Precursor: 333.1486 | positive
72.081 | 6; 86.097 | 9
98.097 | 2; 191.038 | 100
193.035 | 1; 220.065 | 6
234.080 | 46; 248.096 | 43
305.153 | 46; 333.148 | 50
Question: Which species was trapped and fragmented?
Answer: [M+H]+
Question: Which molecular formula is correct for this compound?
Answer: C17H21ClN4O
Question: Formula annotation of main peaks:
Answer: 305.153 C16H22ClN4+; 248.096 C13H15ClN3+; 234.080 C12H13ClN3+; 191.038 C10H8ClN2+; 86.097 C5H12N+
Question: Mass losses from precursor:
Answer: CO (carbon monoxide) to 305.153
Question: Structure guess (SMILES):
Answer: CCN1CCCN(Cc2ccn(-c3ccc(Cl)cc3)n2)CC1=O
Question: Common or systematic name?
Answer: 4-{[1-(4-chlorophenyl)-1H-pyrazol-3-yl]methyl}-1-ethyl-1,4-diazepan-2-one
Question: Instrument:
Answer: Bruker timsTOF Pro 2
Question: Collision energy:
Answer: 20 eV
